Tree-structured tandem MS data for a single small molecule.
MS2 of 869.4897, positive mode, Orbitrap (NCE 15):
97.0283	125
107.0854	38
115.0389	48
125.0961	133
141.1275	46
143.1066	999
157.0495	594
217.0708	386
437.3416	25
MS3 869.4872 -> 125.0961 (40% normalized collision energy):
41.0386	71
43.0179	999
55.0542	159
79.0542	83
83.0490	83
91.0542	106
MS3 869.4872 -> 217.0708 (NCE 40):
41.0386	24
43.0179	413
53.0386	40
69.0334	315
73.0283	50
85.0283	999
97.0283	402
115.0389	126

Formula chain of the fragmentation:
C45H73O16+ -(C37H60O15)-> C8H13O+
C45H73O16+ -(C36H60O10)-> C9H13O6+
ADDUCT: [M+H]+
FORMULA: C45H72O16
CLASS: Steroids and steroid derivatives / Steroidal glycosides
SMILES: CC(=O)OC1C(O)COC(OC2CCC34CC35CCC3(C)C(C6(C)CCC(C(C)(C)O)O6)C(O)CC3(C)C5CC(OC3OC(CO)C(O)C(O)C3O)C4C2(C)C)C1OC(C)=O
NAME: Astragaloside I
MAIN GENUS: Astragalus
